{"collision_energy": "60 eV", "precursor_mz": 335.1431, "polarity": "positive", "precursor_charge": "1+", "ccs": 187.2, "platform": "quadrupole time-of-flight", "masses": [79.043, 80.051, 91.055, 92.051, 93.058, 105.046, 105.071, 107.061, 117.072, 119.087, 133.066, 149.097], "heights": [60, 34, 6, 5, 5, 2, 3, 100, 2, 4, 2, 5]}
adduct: [M+H]+
neutral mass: 334.1351
candidate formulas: C17H22N2O3S (+2.1 ppm), C13H22N2O8 (-5.4 ppm), C14H20F2N2O5 (+5.4 ppm), C9H18F4N6O3 (-5.5 ppm), C19H23ClO3 (+6.7 ppm); 63 CHNOPSFCl formulas within 10 ppm
formula: C17H22N2O3S
diagnostic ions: 91.055 = benzyl/tropylium
smiles: COc1cc(C)c(S(=O)(=O)NCc2cccnc2)cc1C(C)C
